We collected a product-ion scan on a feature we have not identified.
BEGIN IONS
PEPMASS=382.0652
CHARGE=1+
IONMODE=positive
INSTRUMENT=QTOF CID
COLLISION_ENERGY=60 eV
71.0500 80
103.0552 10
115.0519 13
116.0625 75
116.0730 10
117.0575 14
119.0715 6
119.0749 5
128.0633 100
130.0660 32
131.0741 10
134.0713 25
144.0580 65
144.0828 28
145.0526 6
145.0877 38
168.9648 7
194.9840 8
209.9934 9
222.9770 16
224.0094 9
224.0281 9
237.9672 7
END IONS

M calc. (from [M+H]+): 382.0652 - 1.0073 = 381.0579 Da
The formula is C17H20BrNO4 (+0.9 ppm, RDBE 8).
Fragments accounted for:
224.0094 C10H11BrN+, loss of C7H10O4
222.9770 C10H8BrO+, loss of C7H13NO3
209.9934 C9H9BrN+, loss of C8H12O4
144.0580 C10H8O+, loss of C7H13BrNO3
128.0633 C10H8+, loss of C7H13BrNO4
116.0730 C5H10NO2+, loss of C12H11BrO2
116.0625 C9H8+, loss of C8H13BrNO4
103.0552 C8H7+, loss of C9H14BrNO4
71.0500 C4H7O+, loss of C13H14BrNO3
Portions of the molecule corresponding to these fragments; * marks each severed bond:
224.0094 *C1CN(*)CC1c1ccc(Br)cc1
116.0730 *N(*)C(=O)C1CCCO1
71.0500 *C1CCCO1
The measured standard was methyl (3RS,4SR)-4-(4-bromophenyl)-1-[(2S)-oxolane-2-carbonyl]pyrrolidine-3-carboxylate (C17H20BrNO4), SMILES COC(=O)C1CN(C(=O)C2CCCO2)CC1c1ccc(Br)cc1.
